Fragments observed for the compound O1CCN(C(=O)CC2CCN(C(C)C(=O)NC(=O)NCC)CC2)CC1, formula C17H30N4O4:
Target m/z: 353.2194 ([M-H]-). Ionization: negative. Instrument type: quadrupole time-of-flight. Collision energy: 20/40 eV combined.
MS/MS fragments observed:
80.027;5
177.103;4
213.124;100
282.186;9
283.182;6
353.221;72
